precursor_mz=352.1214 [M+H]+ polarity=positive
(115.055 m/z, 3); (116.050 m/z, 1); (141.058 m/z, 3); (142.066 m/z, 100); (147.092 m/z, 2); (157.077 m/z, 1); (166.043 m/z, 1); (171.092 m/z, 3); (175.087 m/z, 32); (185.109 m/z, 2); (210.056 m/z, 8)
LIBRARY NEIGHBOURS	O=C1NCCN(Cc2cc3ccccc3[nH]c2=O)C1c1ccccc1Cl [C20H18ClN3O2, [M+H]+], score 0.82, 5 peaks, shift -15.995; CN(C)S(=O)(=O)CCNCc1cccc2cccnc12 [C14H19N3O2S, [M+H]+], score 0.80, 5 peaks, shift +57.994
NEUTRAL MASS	351.1138
FORMULA	C20H18ClN3O
GROUPS	lactam, tertiary amine, benzene ring, pyridine, piperazine, aryl chloride
NAME	3-(2-chlorophenyl)-4-[(quinolin-8-yl)methyl]piperazin-2-one
SMILES	O=C1NCCN(Cc2cccc3cccnc23)C1c1ccccc1Cl
INSTRUMENT	Bruker timsTOF Pro 2
COLLISION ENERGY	40 eV
CCS	176.1
